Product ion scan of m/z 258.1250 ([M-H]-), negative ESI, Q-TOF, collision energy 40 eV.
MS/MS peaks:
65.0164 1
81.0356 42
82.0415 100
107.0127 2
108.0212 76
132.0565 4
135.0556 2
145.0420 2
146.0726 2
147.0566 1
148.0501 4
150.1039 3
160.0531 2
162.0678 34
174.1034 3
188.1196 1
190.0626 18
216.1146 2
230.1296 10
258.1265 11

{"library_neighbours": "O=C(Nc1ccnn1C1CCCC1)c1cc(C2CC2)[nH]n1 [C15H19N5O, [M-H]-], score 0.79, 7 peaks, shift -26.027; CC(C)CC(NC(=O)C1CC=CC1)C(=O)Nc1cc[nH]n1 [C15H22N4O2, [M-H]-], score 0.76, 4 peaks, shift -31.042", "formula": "C14H17N3O2", "precursor_ion": "C14H16N3O2-", "fragments": "108.0212 C4H2N3O-, 82.0415 C3H4N3-, 81.0356 C5H5O-", "smiles": "Cc1occc1C(=O)Nc1ccnn1C1CCCC1"}
